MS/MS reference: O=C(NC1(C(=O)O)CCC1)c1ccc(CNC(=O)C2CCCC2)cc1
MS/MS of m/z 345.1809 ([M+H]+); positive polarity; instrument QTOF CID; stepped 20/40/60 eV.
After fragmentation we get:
strong (>30%): 230.1183
medium (5-30%): 134.0605 69.0702
weak (<5%): 106.0652 89.0387 105.0337
Collision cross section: 194.6
